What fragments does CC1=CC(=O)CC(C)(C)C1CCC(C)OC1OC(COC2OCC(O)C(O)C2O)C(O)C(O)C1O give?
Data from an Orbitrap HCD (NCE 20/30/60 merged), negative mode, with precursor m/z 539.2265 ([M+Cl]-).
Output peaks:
m/e = 59.0136 71.0136 89.0241 101.0242 113.0242 119.0348 143.0349 149.0460 161.0454 179.0558 539.2264
norm. int. = 80 50 100 76 38 70 10 8 18 24 12
ion = [C2H3O2-] [C3H3O2-] [C3H5O3-] [C4H5O3-] [C5H5O3-] [C4H7O4-] [C6H7O4-] [C5H9O5-] [C6H9O5-] [C6H11O6-] -
